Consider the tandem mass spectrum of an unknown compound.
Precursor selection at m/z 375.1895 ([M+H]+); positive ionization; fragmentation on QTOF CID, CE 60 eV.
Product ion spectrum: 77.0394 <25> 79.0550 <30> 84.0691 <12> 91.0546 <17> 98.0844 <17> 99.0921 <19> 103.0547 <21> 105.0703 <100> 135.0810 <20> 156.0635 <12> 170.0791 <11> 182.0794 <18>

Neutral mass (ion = [M+H]+): 375.1895 - 1.0073 = 374.1822 Da.
Formula: C18H25F3N2O3, +1.3 ppm, RDBE 6 (one of 74 candidates at 10 ppm).
Fragments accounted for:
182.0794 C7H11F3NO+, loss of C11H15NO2
105.0703 C8H9+, loss of C10H17F3N2O3
103.0547 C8H7+, loss of C10H19F3N2O3
99.0921 C5H11N2+, loss of C13H15F3O3
77.0394 C3H6FO+, loss of C15H20F2N2O2
For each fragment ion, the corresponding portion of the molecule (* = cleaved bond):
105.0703 *c1cc(C)cc(C)c1
103.0547 *c1cc(C)cc(C)c1
99.0921 *CN1CCN(*)CC1
The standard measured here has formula C18H25F3N2O3 and structure Cc1cc(C)cc(OCC(=O)N2CCN(CC(C)(O)C(F)(F)F)CC2)c1.
